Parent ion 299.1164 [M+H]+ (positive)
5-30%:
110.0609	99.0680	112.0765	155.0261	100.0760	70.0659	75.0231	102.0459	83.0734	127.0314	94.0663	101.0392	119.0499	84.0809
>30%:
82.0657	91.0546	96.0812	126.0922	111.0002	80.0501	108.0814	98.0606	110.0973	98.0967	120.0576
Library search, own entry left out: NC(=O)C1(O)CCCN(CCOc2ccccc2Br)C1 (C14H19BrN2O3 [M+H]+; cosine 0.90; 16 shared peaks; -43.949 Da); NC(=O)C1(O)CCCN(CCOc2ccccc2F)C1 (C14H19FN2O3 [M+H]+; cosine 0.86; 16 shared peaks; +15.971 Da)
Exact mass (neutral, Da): 298.1084
What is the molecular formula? C14H19ClN2O3
PRECURSOR_FORMULA: C14H20ClN2O3+
Note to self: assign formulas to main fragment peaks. 126.0922 C7H12NO+; 111.0002 C6H4Cl+; 108.0814 C7H10N+; 98.0606 C5H8NO+; 96.0812 C6H10N+; 91.0546 C7H7+; 82.0657 C5H8N+; 80.0501 C5H6N+
From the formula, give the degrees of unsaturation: 6
Substructures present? amide; alcohol; tertiary amine; benzene ring; piperidine; aryl chloride
Structure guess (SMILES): NC(=O)C1(O)CCCN(CCOc2cccc(Cl)c2)C1
Instrument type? Bruker timsTOF Pro 2
Energy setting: 60 eV
CCS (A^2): 170.6
